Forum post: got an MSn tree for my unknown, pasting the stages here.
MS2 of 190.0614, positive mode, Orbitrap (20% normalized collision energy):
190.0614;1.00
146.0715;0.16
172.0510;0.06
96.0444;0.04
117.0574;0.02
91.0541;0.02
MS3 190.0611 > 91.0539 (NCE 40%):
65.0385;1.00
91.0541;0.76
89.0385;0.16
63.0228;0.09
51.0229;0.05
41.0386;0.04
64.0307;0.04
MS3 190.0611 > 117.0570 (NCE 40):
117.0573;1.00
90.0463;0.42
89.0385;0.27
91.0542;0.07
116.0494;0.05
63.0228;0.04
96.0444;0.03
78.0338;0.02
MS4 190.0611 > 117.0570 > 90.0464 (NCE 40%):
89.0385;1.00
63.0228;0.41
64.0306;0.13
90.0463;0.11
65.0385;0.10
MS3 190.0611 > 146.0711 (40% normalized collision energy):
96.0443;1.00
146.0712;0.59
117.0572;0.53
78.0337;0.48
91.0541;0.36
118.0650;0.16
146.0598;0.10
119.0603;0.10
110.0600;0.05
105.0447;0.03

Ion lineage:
C9H8N3O2+ -(CO2)-> C8H8N3+
Adduct: [M+H]+
Formula: C9H7N3O2
Smiles: O=C(O)c1cnn(-c2ccccn2)c1
